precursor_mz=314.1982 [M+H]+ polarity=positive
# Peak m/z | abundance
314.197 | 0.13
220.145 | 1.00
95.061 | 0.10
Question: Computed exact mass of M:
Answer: 313.1903
Question: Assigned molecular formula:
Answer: C17H23N5O
Question: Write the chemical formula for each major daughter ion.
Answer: 220.145 C12H18N3O+; 95.061 C5H7N2+
Question: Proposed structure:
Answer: Cc1n[nH]cc1CN1CC2CCCC2(c2nnc(C3CC3)o2)C1
Question: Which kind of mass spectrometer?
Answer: Bruker timsTOF Pro 2
Question: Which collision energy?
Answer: 20 eV
Question: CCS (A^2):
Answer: 179.7
